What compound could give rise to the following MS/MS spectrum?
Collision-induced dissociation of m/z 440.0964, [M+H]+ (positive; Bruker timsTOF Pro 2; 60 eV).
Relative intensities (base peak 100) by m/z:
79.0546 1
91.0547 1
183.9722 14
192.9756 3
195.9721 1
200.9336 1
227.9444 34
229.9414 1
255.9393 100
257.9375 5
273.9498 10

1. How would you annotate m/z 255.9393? C10H4Cl2NOS+
2. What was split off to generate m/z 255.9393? C10H20N2O
3. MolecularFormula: C20H23Cl2N3O2S
4. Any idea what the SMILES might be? NC1CCOC(C2CCCN(C(=O)c3csc(-c4ccc(Cl)cc4Cl)n3)C2)C1
